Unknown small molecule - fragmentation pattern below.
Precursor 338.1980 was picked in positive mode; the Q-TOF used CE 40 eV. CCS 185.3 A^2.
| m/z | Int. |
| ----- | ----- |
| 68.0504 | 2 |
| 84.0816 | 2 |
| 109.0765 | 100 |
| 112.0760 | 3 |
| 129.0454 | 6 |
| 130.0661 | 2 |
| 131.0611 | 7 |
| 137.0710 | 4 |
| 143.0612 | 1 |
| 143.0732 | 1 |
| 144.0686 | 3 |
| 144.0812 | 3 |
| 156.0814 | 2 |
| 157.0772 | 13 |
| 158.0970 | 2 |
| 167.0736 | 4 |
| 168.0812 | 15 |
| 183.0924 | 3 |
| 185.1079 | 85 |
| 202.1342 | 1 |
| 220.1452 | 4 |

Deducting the [M+H]+ adduct from the precursor gives 338.1980 - 1.0073 = 337.1907 Da.
10 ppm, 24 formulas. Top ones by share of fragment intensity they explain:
C19H23N5O +1.4 ppm, 99%
C16H24FN5O2 -2.0 ppm, 92%
C17H28N3O2P -3.5 ppm, 92%
In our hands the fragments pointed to C19H23N5O: +1.4 ppm, RDBE 11.
The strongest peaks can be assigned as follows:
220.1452 C12H18N3O+, loss of C7H6N2
185.1079 C12H13N2+, loss of C7H11N3O
168.0812 C12H10N+, loss of C7H14N4O
157.0772 C10H9N2+, loss of C9H15N3O
131.0611 C8H7N2+, loss of C11H17N3O
129.0454 C8H5N2+, loss of C11H19N3O
109.0765 C6H9N2+, loss of C13H15N3O
The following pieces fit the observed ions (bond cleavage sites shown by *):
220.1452 *CCCC(C*)NC(=O)Cc1c(C)n[nH]c1C
185.1079 *C1CCCN(c2ccccc2C#N)C1
109.0765 *Cc1c(C)n[nH]c1C
This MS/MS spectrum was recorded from N1(c2ccccc2C#N)CCCC(NC(=O)Cc2c(C)n[nH]c2C)C1, which has the formula C19H23N5O.
